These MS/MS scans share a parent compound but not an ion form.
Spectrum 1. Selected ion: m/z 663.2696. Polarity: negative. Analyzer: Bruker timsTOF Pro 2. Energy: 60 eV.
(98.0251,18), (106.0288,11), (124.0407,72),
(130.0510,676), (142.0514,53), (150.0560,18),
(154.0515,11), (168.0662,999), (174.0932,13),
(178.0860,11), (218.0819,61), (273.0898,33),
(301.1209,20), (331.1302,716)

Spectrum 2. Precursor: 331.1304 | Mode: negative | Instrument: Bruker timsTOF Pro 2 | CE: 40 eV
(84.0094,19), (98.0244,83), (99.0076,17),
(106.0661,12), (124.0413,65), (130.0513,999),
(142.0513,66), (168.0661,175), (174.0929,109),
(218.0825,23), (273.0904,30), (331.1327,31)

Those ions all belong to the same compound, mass 332.1384 from 663.2696 as [2M-H]-; 332.1377 from 331.1304 as [M-H]-.
formula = C17H20N2O5
fragments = from the [2M-H]- precursor, 331.1302 C17H19N2O5-; 168.0662 C8H10NO3-; 142.0514 C6H8NO3-; 130.0510 C5H8NO3-; 124.0407 C6H6NO2-
smiles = Cc1ccc(N2CC(C(=O)N3CCOC(C(=O)O)C3)CC2=O)cc1
